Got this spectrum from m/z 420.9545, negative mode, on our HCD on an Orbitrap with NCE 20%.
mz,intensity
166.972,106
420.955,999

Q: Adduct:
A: [M-H]-
Q: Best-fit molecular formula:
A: C17H11ClN2O3S3
Q: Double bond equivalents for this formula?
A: 13
Q: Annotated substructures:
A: amide; sulfone; benzene ring; thiophene; thiazole; aryl chloride
Q: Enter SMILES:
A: CS(=O)(=O)c1ccc2nc(NC(=O)c3sc4ccccc4c3Cl)sc2c1
Q: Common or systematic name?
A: 3-chloro-N-[6-(methylsulfonyl)-1,3-benzothiazol-2-yl]-1-benzothiophene-2-carboxamide
